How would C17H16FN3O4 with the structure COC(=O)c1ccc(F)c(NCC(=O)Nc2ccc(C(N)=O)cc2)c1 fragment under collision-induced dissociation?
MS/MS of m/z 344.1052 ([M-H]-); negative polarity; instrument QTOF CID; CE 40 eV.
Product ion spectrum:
mass/charge	norm. int.
135.0567	1.000
235.0749	0.630
294.0892	0.622
92.0512	0.490
175.0519	0.440
296.1061	0.385
159.0567	0.296
117.0225	0.270
237.0905	0.269
160.0524	0.168
136.0403	0.168
117.0460	0.162
265.0852	0.160
176.0352	0.145
251.0803	0.091
116.0513	0.087
93.0349	0.084
234.0678	0.058
116.0371	0.051
178.0503	0.045
Ion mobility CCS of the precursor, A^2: 188.7
